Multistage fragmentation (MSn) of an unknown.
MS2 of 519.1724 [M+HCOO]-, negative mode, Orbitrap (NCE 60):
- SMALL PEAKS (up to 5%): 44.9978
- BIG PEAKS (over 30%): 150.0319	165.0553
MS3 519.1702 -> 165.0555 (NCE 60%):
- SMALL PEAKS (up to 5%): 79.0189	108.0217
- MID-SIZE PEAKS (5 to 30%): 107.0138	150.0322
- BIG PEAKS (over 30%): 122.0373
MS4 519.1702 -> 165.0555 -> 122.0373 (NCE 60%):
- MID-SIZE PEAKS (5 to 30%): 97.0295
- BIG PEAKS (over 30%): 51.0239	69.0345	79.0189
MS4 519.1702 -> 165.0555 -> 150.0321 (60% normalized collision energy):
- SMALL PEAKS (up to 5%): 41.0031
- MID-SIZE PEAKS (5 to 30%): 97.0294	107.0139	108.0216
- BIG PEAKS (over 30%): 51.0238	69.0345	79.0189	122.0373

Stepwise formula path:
C22H31O14- -(C13H22O11)-> C9H9O3- -(C2H3O)-> C7H6O2-
C22H31O14- -(C13H22O11)-> C9H9O3- -(CH3)-> C8H6O3-
Molecular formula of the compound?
C21H30O12
Class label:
Carbohydrates and carbohydrate conjugates
Molecular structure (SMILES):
COc1cc(C(C)=O)ccc1OC1OC(COC2OC(C)C(O)C(O)C2O)C(O)C(O)C1O
